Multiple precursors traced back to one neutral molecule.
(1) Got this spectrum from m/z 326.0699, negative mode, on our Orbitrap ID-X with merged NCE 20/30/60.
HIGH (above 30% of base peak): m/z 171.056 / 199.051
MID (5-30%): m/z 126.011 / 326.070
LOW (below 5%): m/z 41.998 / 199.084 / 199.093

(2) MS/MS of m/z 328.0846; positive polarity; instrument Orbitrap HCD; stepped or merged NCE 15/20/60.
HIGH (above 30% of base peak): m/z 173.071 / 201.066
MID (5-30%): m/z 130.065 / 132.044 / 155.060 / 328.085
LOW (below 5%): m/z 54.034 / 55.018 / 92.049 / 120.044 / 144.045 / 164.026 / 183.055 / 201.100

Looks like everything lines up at 327.0772 from 326.0699 as [M-H]-, 327.0773 from 328.0846 as [M+H]+ neutral.
{"formula": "C17H14ClN3O2", "fragments": "from the [M+H]+ precursor, 201.066 C11H9N2O2+, 173.071 C10H9N2O+, 155.060 C10H7N2+, 132.044 C8H6NO+, 130.065 C9H8N+", "name": "N-(3-chlorophenyl)-3-(4-oxo-3,4-dihydroquinazolin-2-yl)propanamide", "smiles": "O=C(CCc1nc(=O)c2ccccc2[nH]1)Nc1cccc(Cl)c1"}
